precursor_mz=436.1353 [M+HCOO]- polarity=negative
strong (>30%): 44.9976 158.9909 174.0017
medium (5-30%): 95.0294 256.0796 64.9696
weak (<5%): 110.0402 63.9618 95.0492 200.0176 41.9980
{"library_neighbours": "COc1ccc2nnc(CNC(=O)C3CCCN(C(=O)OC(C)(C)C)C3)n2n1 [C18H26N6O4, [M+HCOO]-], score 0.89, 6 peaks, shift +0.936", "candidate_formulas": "C14H25F3NO6P (-0.2 ppm), C19H22FN3O3S (+1.3 ppm), C16H27Cl2N5S (+1.7 ppm); 60 CHNOPSFCl formulas within 5 ppm", "formula": "C19H22FN3O3S", "groups": "amide; sulfonamide; benzene ring; pyridine; piperidine; aryl fluoride", "smiles": "O=C(CC1CCCCN1S(=O)(=O)c1ccc(F)cc1)NCc1cccnc1", "instrument": "Orbitrap ID-X", "collision_energy": "60% (normalized)"}
